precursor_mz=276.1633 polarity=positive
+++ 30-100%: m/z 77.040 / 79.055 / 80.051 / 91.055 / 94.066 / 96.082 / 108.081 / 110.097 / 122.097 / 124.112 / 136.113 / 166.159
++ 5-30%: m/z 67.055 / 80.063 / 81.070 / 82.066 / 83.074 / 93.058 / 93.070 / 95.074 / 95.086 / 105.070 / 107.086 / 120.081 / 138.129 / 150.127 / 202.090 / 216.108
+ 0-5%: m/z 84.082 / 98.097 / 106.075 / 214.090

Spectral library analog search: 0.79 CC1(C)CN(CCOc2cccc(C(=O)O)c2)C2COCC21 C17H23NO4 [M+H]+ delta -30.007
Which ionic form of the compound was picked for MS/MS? [M+H]+
Enter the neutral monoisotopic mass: 275.1555
What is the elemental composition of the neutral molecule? C13H25NO3S
What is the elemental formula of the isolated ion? C13H26NO3S+
Key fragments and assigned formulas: 136.113 C9H14N+, 124.112 C8H14N+, 122.097 C8H12N+, 110.097 C7H12N+, 108.081 C7H10N+, 91.055 C7H7+, 79.055 C6H7+, 77.040 C6H5+
Which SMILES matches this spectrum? CC(C)C(O)CN1CCCC2(CCS(=O)(=O)C2)C1
Name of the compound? 7-(2-hydroxy-3-methylbutyl)-2lambda6-thia-7-azaspiro[4.5]decane-2,2-dione
Which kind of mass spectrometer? Bruker timsTOF Pro 2
Collision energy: 60 eV
Collision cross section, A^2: 163.5
